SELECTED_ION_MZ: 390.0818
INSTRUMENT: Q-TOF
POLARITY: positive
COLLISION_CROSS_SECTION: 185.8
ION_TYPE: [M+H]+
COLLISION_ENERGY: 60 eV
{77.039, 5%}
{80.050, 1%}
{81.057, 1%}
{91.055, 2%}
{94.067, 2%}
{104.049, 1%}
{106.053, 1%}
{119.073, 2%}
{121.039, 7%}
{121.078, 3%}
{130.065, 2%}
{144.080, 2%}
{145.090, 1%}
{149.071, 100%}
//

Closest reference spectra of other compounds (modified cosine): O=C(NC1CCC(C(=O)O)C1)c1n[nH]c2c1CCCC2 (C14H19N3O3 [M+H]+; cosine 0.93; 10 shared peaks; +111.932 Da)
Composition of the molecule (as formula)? C18H20BrN3O2
Which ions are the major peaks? 149.071 C8H9N2O+, 121.039 C6H5N2O+, 77.039 C6H5+
In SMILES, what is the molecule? O=C(c1[nH]nc2c1CCCC2)N1CCOC(c2cccc(Br)c2)C1
